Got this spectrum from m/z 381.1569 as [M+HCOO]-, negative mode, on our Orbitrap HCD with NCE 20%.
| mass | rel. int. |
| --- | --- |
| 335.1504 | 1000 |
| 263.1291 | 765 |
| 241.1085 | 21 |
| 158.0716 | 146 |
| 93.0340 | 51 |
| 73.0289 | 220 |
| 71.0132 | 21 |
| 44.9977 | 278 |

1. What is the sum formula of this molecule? C19H20N4O2
2. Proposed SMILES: c1cccc(OC(C)C(=O)NCc2cc(-c3ccncc3)nn2C)c1
